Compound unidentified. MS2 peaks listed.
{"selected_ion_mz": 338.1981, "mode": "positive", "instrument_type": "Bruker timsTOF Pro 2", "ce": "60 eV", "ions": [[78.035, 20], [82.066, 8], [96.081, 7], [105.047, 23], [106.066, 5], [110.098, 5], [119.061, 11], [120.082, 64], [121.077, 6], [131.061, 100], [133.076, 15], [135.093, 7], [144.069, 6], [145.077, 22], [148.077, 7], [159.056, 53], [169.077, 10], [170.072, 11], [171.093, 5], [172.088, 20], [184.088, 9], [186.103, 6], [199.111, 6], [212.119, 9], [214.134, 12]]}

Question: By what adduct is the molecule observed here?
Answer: [M+H]+
Question: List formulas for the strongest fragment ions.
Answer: 172.088 C10H10N3+, 159.056 C9H7N2O+, 145.077 C9H9N2+, 133.076 C8H9N2+, 131.061 C8H7N2+, 120.082 C8H10N+, 105.047 C6H5N2+, 78.035 C5H4N+
Question: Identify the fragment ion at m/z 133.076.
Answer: C8H9N2+
Question: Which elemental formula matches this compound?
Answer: C19H23N5O
Question: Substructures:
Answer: tertiary amine; pyridine; pyrrolidine; pyrazole; pyrimidine
Question: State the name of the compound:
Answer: 2-({2-[(3,5-dimethyl-1H-pyrazol-1-yl)methyl]pyrrolidin-1-yl}methyl)-4H-pyrido[1,2-a]pyrimidin-4-one
Question: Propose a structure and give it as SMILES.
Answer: Cc1cc(C)n(CC2CCCN2Cc2cc(=O)n3ccccc3n2)n1
